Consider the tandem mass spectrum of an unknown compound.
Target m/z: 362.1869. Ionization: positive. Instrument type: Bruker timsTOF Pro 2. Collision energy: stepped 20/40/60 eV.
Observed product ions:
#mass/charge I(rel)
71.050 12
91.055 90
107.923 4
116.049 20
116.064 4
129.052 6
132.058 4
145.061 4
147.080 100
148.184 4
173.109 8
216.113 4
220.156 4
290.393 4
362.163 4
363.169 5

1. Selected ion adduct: [M+H]+
2. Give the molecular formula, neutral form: C22H23N3O2
3. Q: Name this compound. 1-[(3-cyanophenyl)methyl]-3-[(2R,4R)-2-methyl-3,4-dihydro-2H-1-benzopyran-4-yl]-1-(prop-2-en-1-yl)urea
4. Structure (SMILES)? C=CCN(Cc1cccc(C#N)c1)C(=O)NC1CC(C)Oc2ccccc21
